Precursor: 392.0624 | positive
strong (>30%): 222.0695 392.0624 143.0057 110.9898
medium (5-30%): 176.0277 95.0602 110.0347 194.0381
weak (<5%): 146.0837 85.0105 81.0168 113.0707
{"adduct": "[M+H]+", "candidate_formulas": "C14H5F4N9O (-0.5 ppm), C8H19Cl2F3N5O3P (-0.9 ppm), C18H15ClFN3O2S (-1.6 ppm), C19H7F6N3 (+1.8 ppm); 92 CHNOPSFCl formulas within 5 ppm", "formula": "C18H15ClFN3O2S", "fragments": "222.0695 C10H12N3OS+, 194.0381 C8H8N3OS+, 176.0277 C8H6N3S+, 143.0057 C7H5ClF+, 95.0602 C5H7N2+, 85.0105 C4H5S+", "groups": "amide, benzene ring, pyrrolidine, thiophene, aryl fluoride, aryl chloride", "smiles": "c1cc(F)c(CC(=O)N2CCC(c3noc(-c4ccsc4)n3)C2)c(Cl)c1", "instrument": "Orbitrap ID-X", "collision_energy": "NCE 20/30/60 merged"}
